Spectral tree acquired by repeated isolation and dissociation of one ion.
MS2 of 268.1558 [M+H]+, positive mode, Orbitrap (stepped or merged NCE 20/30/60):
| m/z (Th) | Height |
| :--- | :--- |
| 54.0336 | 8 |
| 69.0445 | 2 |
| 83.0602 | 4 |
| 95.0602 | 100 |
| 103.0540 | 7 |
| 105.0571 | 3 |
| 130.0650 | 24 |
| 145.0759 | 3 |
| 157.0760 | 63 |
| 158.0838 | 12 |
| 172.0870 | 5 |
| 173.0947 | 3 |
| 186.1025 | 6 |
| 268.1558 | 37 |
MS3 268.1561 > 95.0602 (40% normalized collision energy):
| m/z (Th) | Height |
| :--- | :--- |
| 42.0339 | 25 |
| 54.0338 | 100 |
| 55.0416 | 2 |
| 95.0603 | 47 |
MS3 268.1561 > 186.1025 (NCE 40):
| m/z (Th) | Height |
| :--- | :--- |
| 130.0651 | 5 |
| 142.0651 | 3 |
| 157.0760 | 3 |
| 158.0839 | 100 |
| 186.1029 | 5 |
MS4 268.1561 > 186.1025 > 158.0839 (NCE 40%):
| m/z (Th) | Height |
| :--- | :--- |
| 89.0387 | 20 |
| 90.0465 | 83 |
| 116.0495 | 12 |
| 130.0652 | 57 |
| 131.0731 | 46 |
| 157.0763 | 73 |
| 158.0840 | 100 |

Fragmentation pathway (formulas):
C15H18N5+ -(C10H11N3)-> C5H7N2+
C15H18N5+ -(C4H6N2)-> C11H12N3+ -(CH2N)-> C10H10N2+
formula: C15H17N5
smiles: Cn1ccnc1CNCc1ccc(-n2ccnc2)cc1
